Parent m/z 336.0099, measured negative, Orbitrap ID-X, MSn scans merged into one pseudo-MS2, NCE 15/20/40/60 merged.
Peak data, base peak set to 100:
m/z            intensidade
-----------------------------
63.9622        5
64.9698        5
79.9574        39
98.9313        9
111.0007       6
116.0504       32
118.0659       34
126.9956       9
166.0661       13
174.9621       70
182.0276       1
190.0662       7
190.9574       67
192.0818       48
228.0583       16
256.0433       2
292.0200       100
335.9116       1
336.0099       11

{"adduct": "[M-H]-", "neutral_mass": "337.0176", "precursor_ion": "C15H11ClNO4S-", "fragments": "292.0200 C14H11ClNO2S-, 174.9621 C6H4ClO2S-, 118.0659 C8H8N-, 116.0504 C8H6N-, 79.9574 O3S-", "neutral_losses": "CO2 (carbon dioxide) to 292.0200", "formula": "C15H12ClNO4S", "rdbe": "10", "groups": "carboxylic acid; aniline nitrogen; sulfonamide; benzene ring; aryl chloride", "smiles": "O=C(O)c1cccc2c1N(S(=O)(=O)c1ccccc1Cl)CC2"}
